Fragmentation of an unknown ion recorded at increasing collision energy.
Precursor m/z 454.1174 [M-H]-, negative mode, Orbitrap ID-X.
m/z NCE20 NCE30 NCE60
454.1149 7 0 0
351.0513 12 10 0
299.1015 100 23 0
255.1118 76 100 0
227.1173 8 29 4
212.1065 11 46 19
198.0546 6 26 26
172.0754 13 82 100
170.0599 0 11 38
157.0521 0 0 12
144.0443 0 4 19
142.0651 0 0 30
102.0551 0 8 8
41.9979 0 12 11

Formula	C23H22ClN3O5
Smiles	CCC(NC(=O)C(Cc1cc(=O)[nH]c2ccccc12)NC(=O)c1ccc(Cl)cc1)C(=O)O
